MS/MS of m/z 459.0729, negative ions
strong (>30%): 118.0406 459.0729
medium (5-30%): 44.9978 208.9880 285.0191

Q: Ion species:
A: [M-H]-
Q: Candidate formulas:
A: C17H20F4O8S (-2.9 ppm), C12H19Cl2F5N6O3 (-3.1 ppm), C21H15F3N4O3S (-3.3 ppm), C16H13ClF4N8O2 (+3.4 ppm), C11H27ClFN4O6PS2 (+4.3 ppm); 214 CHNOPSFCl formulas within 5 ppm
Q: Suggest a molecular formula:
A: C21H15F3N4O3S
Q: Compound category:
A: Trifluoromethylbenzenes
Q: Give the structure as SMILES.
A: O=C(NCc1ccc(S(=O)(=O)c2cccc(C(F)(F)F)c2)cc1)c1cnc2[nH]ncc2c1
Q: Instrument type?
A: Orbitrap ID-X
Q: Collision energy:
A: stepped or merged NCE 20/45/60
